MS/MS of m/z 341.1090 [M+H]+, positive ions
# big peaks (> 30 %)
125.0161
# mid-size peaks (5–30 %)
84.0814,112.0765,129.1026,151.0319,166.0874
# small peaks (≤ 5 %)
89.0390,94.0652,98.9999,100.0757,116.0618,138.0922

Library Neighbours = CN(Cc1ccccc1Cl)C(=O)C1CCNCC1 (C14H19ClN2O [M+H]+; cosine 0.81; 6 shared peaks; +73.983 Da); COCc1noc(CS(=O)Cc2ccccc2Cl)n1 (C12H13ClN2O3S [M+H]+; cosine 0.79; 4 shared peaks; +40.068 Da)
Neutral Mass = 340.1012
Candidate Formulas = C16H21ClN2O2S (+1.5 ppm), C11H22Cl2N6S (+4.0 ppm), C11H21N2O8P (-5.4 ppm), C13H21FO7S (+7.4 ppm), C13H16F4N2O4 (-8.5 ppm); 87 CHNOPSFCl formulas within 10 ppm
Formula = C16H21ClN2O2S
Smiles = CC(SCc1cccc(Cl)c1)C(=O)N1CCCC(C(N)=O)C1
Instrument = Bruker timsTOF Pro 2
Collision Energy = 40 eV
Ccs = 170.2
